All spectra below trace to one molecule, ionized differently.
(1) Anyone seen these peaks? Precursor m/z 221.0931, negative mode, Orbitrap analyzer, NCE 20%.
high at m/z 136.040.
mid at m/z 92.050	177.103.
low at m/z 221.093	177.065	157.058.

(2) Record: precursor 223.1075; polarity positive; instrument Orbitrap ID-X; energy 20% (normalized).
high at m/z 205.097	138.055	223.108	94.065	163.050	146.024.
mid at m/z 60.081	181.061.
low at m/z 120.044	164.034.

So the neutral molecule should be 222.1004 from 221.0931 as [M-H]-, 222.1002 from 223.1075 as [M+H]+.
1. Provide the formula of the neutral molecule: C11H14N2O3
2. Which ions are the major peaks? from the [M-H]- precursor, 177.103 C10H13N2O-; 136.040 C7H6NO2-; 92.050 C6H6N-
3. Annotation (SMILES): CC(C)NC(=O)Nc1cccc(C(=O)O)c1
